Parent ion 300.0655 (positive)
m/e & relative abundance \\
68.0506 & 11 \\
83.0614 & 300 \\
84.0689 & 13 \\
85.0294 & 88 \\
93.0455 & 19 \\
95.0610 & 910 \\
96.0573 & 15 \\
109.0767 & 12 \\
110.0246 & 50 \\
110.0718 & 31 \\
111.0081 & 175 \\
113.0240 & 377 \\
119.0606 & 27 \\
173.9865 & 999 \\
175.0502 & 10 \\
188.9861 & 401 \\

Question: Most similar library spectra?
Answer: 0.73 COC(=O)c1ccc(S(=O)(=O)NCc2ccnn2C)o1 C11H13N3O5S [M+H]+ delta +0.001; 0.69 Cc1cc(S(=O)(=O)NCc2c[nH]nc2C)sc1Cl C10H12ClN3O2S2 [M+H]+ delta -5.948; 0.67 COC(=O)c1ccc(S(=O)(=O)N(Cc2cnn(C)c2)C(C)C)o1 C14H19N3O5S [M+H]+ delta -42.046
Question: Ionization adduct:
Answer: [M+H]+
Question: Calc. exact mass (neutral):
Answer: 299.0576
Question: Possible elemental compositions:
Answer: C10H11FN5O3P (-0.4 ppm), C11H10F5NO3 (+0.5 ppm), C11H13N3O5S (+2.1 ppm), C11H13F4NO2S (-7.0 ppm); 52 CHNOPSFCl formulas within 10 ppm
Question: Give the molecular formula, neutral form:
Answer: C11H13N3O5S
Question: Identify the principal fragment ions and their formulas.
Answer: 188.9861 C6H5O5S+; 173.9865 C5H4NO4S+; 113.0240 C5H5O3+; 111.0081 C5H3O3+; 110.0718 C5H8N3+; 95.0610 C5H7N2+; 85.0294 C4H5O2+; 83.0614 C4H7N2+
Question: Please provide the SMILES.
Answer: [nH]1cc(CNS(=O)(=O)c2ccc(C(=O)OC)o2)c(C)n1
Question: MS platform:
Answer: Bruker timsTOF Pro 2
Question: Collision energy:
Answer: 40 eV
Question: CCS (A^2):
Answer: 159.1
